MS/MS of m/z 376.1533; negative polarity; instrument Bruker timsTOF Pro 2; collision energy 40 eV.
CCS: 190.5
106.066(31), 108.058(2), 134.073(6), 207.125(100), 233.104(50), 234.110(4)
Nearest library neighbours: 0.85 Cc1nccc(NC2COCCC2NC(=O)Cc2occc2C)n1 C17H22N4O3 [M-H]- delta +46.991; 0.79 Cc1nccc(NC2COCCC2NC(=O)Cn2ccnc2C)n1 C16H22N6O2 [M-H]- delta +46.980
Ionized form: [M+Cl]-
Formulas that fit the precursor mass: C12H28ClN5O4 (+2.7 ppm), C18H23N5O2 (-3.7 ppm), C9H25FN9O2P (-4.1 ppm), C18H28FNO2S (+4.2 ppm), C15H24FN5O3 (-7.1 ppm); 30 CHNOPSFCl formulas within 10 ppm
Which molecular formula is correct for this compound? C18H23N5O2
Main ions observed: 233.104 C11H13N4O2-; 207.125 C10H15N4O-; 106.066 C7H8N-
Structural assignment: Cc1nccc(NC2COCCC2NC(=O)Cc2cccnc2C)n1
